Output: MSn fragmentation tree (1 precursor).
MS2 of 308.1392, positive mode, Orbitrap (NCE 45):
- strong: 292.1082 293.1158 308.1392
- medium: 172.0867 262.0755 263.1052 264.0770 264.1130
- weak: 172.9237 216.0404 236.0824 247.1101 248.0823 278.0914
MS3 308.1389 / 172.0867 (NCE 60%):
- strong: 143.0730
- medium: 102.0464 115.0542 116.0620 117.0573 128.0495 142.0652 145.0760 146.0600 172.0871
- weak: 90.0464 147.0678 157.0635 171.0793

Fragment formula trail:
C18H18N3O2+, minus C8H8O2 gives C10H10N3+
Which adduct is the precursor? [M+H]+. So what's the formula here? C18H17N3O2. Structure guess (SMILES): Cc1cc(NNC(=O)OCc2ccccc2)c2ccccc2n1. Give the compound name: benzyl 2-(2-methyl-4-quinolinyl)hydrazinecarboxylate.
